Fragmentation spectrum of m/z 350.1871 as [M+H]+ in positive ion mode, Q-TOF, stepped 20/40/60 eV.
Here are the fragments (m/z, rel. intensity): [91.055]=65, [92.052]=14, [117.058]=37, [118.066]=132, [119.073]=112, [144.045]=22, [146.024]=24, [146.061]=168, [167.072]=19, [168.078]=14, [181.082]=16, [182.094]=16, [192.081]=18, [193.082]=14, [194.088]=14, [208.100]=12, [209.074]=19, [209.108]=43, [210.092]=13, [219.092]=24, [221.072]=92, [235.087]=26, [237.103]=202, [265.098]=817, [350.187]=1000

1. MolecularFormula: C21H23N3O2
2. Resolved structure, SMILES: c1(C(=O)Nc2cccc(C(=O)N3CCCCC3)c2)ccnc(C2CC2)c1
